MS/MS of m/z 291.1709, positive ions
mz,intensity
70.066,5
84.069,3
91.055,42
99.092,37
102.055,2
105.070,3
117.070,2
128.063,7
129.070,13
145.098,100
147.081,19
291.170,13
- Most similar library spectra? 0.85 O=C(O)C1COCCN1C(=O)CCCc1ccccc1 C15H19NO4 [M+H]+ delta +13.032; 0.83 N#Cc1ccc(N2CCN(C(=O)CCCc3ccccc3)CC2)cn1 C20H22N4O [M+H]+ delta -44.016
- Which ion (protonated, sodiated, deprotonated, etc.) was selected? [M+H]+
- Assigned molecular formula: C16H22N2O3
- Which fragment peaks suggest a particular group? 91.055 = benzyl/tropylium
- Proposed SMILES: O=C(O)CN1CCN(C(=O)CCCc2ccccc2)CC1
- Instrument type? Bruker timsTOF Pro 2
- Energy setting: stepped 20/40/60 eV
- Collision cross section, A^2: 167.4
